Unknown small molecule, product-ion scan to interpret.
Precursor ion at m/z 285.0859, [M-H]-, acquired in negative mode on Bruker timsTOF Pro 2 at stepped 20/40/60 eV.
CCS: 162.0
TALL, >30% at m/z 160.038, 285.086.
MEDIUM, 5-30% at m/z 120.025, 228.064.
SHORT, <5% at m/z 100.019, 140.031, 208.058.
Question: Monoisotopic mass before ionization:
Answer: 286.0929
Question: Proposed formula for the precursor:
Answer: C13H12F3N2O2-
Question: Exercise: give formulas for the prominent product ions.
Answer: 228.064 C11H9F3NO-; 160.038 C7H5F3N-; 120.025 C7H3FN-
Question: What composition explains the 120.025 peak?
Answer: C7H3FN-
Question: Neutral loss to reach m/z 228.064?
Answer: C2H3NO
Question: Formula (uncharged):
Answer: C13H13F3N2O2
Question: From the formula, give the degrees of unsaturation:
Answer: 7
Question: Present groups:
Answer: amide; benzene ring; trifluoromethyl
Question: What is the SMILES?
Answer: FC(F)(F)c1cccc(NC(=O)C2(C(=O)NC)CC2)c1
